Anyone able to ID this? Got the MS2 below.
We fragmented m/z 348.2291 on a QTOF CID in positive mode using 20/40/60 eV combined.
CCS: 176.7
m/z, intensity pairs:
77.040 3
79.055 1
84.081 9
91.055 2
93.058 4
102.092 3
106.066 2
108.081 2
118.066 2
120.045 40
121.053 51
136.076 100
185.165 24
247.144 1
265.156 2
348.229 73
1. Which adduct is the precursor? [M+H]+
2. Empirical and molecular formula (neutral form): C19H29N3O3
3. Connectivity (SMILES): COc1ccccc1NCC(=O)N1CCC(N2CCOC(C)C2)CC1
4. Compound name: 2-[(2-methoxyphenyl)amino]-1-[4-(2-methylmorpholin-4-yl)piperidin-1-yl]ethan-1-one
